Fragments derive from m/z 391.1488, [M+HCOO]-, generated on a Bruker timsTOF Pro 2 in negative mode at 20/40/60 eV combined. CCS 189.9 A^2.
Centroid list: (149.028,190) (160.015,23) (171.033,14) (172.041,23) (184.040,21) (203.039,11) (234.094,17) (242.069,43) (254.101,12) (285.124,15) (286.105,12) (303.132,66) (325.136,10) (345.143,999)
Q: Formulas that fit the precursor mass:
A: C12H27ClN2O7 (-0.2 ppm), C16H21F3N2O3 (+0.5 ppm), C24H23Cl (+5.1 ppm); 66 CHNOPSFCl formulas within 10 ppm
Q: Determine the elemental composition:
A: C16H21F3N2O3
Q: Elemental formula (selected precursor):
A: C17H22F3N2O5-
Q: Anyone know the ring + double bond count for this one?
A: 6
Q: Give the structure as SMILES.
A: CC(=O)NCCC(=O)NCc1ccc(OC(C)C)cc1C(F)(F)F
Q: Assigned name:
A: 3-acetamido-N-{[4-(propan-2-yloxy)-2-(trifluoromethyl)phenyl]methyl}propanamide
